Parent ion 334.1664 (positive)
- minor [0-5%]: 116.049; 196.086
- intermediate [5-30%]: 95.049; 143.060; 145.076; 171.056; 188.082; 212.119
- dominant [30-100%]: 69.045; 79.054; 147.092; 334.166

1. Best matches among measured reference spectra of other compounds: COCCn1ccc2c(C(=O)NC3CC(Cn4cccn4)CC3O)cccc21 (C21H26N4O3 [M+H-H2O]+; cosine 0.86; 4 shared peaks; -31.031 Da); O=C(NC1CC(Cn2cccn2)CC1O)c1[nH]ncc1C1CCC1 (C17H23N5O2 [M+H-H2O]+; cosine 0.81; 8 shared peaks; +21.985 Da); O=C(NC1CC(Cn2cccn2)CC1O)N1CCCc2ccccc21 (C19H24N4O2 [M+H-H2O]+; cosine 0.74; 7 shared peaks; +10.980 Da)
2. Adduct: [M+H-H2O]+
3. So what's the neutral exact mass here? 351.1695
4. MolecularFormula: C19H21N5O2
5. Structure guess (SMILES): n1(CC2CC(O)C(NC(=O)c3cccc(-c4ccn[nH]4)c3)C2)cccn1
6. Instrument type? Orbitrap ID-X
7. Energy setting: stepped or merged NCE 20/30/60
